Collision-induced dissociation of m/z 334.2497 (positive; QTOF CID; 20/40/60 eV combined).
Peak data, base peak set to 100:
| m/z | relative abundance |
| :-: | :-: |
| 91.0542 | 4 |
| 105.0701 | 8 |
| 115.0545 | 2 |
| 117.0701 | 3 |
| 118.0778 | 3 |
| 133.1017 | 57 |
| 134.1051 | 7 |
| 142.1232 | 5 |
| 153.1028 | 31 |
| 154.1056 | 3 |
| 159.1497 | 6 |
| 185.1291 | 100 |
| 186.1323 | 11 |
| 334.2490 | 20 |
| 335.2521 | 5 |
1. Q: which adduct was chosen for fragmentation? [M+H]+
2. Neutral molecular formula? C19H31N3O2
3. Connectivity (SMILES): N(Cc1c(C)cc(C)cc1C)C(=O)NCC1CCN(CCOC)C1
